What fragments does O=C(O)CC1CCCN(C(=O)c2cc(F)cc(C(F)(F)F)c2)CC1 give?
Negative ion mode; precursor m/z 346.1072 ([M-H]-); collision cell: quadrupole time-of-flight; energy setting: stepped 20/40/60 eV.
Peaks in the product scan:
Medium (5–30 %): 92.996
Tall (> 30 %): 346.107 [C16H16F4NO3-] / 302.118 [C15H16F4NO-] / 163.018 [C7H3F4-] / 143.011 [C7H2F3-]
Collision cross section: 177.9
